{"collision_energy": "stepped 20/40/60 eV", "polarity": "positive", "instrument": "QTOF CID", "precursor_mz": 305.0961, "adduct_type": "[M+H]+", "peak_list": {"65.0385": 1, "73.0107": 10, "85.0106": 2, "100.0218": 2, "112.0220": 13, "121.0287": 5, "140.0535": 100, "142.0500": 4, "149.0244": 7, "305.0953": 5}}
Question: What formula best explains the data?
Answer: C15H16N2O3S
Question: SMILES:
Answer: CCC(NC(=O)c1cccc(C(=O)O)c1)c1ncc(C)s1
